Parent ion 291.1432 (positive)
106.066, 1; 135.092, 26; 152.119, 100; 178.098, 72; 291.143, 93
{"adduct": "[M+H]+", "neutral_mass": "290.1354", "formula": "C12H17F3N4O", "fragments": "178.098 C9H12N3O+; 152.119 C8H14N3+; 135.092 C8H11N2+", "smiles": "CN(C)c1cccc(CNC(=O)NCCC(F)(F)F)n1", "instrument": "Bruker timsTOF Pro 2", "collision_energy": "20 eV", "ccs": "159.4"}
